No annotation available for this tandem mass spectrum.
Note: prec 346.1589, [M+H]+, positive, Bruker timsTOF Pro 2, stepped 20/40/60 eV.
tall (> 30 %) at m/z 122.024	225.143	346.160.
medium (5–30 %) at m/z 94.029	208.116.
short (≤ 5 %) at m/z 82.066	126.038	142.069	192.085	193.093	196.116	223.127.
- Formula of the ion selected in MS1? C18H24N3O2S+
- Assigned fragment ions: 225.143 C12H21N2S+; 122.024 C6H4NO2+; 94.029 C5H4NO+
- What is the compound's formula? C18H23N3O2S
- Give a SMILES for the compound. CC(C)(C)c1csc(C2CCN(C(=O)c3cccnc3O)CC2)n1
